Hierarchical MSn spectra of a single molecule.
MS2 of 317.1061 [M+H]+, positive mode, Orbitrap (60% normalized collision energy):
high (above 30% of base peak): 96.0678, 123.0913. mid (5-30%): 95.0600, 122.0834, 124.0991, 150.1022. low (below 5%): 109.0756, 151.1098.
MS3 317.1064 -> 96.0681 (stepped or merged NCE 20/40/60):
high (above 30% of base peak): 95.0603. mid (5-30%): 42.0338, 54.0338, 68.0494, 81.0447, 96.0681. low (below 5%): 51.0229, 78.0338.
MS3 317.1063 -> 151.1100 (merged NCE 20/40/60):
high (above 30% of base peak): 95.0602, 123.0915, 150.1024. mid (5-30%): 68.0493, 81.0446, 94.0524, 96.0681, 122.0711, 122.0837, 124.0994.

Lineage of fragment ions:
C15H17N4O2S+ -(C10H9N2O2S)-> C5H8N2+
C15H17N4O2S+ -(C7H4NO2S)-> C8H13N3+
FORMULA: C15H16N4O2S
SMILES: CCn1cnc2c1CN(S(=O)(=O)c1ccc(C#N)cc1)CC2
NAME: 4-({3-ETHYL-3H,4H,5H,6H,7H-IMIDAZO[4,5-C]PYRIDIN-5-YL}SULFONYL)BENZONITRILE
